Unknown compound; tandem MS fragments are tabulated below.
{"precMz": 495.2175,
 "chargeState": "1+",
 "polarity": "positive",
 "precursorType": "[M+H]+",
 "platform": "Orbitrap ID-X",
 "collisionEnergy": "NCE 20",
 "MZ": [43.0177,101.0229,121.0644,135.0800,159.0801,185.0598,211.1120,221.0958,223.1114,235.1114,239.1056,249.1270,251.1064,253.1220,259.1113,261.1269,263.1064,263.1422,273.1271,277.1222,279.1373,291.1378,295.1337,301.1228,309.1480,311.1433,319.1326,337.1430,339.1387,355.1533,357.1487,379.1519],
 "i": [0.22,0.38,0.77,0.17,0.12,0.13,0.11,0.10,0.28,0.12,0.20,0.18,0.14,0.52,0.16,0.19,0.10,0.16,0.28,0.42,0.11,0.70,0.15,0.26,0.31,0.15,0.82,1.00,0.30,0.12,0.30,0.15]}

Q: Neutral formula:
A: C26H32F2O7
Q: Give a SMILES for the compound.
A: CC(=O)OCC(=O)C12OC(C)(C)OC1CC1C3CC(F)C4=CC(=O)C=CC4(C)C3(F)C(O)CC12C
Q: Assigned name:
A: fluocinonide
